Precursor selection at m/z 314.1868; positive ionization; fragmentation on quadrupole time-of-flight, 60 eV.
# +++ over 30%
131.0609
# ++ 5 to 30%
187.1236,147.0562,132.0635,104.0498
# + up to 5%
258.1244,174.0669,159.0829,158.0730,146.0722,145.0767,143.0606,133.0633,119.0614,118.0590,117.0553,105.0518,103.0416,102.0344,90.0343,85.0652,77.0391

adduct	[M+H]+
formula	C18H23N3O2
diagnostic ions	77.0391 = phenyl
smiles	c1cc(N2CCCCC2)ccc1-c1noc(C2CCCCO2)n1
